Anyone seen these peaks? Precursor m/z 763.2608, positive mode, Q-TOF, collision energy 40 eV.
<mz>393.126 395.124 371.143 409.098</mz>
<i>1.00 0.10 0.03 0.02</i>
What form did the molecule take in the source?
[2M+Na]+
Q: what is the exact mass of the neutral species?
370.1351
What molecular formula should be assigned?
C20H22N2O3S
Which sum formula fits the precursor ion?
C40H44N4NaO6S2+
